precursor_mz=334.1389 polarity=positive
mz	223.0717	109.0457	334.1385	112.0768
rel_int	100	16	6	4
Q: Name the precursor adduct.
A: [M+H]+
Q: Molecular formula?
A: C17H20FN3OS
Q: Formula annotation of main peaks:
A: 223.0717 C11H12FN2S+, 112.0768 C6H10NO+, 109.0457 C7H6F+
Q: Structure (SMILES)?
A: Cc1nc(NC(=O)C2CCC(N)C2)sc1Cc1ccccc1F
Q: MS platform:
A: Bruker timsTOF Pro 2
Q: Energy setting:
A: stepped 20/40/60 eV
Q: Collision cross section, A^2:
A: 180.5
